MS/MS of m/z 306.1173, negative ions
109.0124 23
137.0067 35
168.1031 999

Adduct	[M-H]-
Candidate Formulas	C16H21NO3S (+1.2 ppm), C10H22N5O2PS (+4.5 ppm), C14H18FN5S (-6.9 ppm), C8H18ClN9O2 (-8.5 ppm); 33 CHNOPSFCl formulas within 10 ppm
Formula	C16H21NO3S
Groups	carboxylic acid; amide; pyrrolidine; thiophene
Name	1-[3-(thiophen-3-yl)propanoyl]-octahydro-1H-indole-2-carboxylic acid
Smiles	O=C(O)C1CC2CCCCC2N1C(=O)CCc1ccsc1
Instrument	Bruker timsTOF Pro 2
Collision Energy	40 eV
Ccs	175.0
